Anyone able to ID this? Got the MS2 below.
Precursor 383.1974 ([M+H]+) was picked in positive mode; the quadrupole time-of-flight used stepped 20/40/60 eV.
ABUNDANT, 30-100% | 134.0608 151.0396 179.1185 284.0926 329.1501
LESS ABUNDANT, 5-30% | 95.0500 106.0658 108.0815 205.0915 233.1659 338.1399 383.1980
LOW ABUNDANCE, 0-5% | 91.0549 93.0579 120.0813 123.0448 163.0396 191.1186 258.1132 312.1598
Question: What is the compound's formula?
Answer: C22H26N2O4
Question: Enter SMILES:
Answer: CCNC(=O)c1ccc(C)c(NC(=O)c2ccc(OC)cc2OCC2CC2)c1
